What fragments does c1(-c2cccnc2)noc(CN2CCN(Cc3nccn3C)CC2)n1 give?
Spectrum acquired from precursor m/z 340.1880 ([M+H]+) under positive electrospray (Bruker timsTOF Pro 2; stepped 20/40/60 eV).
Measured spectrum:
	95.0607	1.00 (C5H7N2+)
	340.1885	0.40 (C17H22N7O+)
	111.0922	0.19 (C6H11N2+)
	258.1353	0.12 (C13H16N5O+)
	98.0842	0.10 (C5H10N2+)
	193.1456	0.05 (C10H17N4+)
	97.0762	0.04 (C5H9N2+)
	83.0606	0.04 (C4H7N2+)
	132.0561	0.03 (C7H6N3+)
	82.0654	0.03 (C5H8N+)
